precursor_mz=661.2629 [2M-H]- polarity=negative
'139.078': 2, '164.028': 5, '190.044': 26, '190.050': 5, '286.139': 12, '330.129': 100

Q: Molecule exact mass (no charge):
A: 331.1354
Q: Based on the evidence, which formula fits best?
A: C17H21N3O2S
Q: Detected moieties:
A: carboxylic acid, thiophene, pyrimidine
Q: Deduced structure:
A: C(=O)(O)C1CCC2(CC1)CC(Nc1ncnc3sc(C)cc13)C2
Q: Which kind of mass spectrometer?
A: Bruker timsTOF Pro 2
Q: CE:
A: 60 eV
Q: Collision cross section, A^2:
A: 267.6
